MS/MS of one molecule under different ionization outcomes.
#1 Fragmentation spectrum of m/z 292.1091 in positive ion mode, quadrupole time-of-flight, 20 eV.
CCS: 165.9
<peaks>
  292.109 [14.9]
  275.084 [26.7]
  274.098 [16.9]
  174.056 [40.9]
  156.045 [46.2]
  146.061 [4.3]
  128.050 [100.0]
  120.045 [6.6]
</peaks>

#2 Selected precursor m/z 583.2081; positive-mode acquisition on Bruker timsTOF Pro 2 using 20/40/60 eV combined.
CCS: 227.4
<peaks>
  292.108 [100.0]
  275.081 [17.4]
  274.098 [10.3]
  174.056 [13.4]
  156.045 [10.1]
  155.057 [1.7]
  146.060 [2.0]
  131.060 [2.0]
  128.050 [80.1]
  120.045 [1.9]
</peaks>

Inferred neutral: 291.1018 from 292.1091 as [M+H]+, 291.1004 from 583.2081 as [2M+H]+
- State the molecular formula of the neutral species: C17H13N3O2
- Exercise: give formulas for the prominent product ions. from the [2M+H]+ precursor, 292.108 C17H14N3O2+; 275.081 C17H11N2O2+; 274.098 C17H12N3O+; 156.045 C10H6NO+; 128.050 C9H6N+
- Suggested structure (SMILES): NC(=O)c1cccc(NC(=O)c2nccc3ccccc23)c1
